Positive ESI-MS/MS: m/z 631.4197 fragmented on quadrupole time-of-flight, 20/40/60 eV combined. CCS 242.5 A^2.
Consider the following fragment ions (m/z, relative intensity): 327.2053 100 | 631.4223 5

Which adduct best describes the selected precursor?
[2M+Na]+
Which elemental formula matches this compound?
C18H28N2O2
Give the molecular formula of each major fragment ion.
327.2053 C18H28N2NaO2+
